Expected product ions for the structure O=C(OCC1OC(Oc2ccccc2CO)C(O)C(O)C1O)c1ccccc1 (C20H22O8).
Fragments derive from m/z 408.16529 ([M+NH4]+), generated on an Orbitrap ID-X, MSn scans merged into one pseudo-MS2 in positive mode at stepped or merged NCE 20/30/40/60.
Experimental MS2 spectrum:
+++ 30-100%	51.02296 [C4H3+] / 77.03851 [C6H5+] / 105.03329 [C7H5O+] / 107.04892 [C7H7O+] / 267.08622 [C13H15O6+]
++ 5-30%	79.05416 [C6H7+] / 81.03331 [C5H5O+] / 95.04910 [C6H7O+] / 109.02824 [C6H5O2+] / 123.04381 [C7H7O2+] / 127.03858 [C6H7O3+] / 215.07041 [C13H11O3+] / 231.06534 [C13H11O4+] / 249.07573 [C13H13O5+]
+ 0-5%	85.02800 [C4H5O2+]
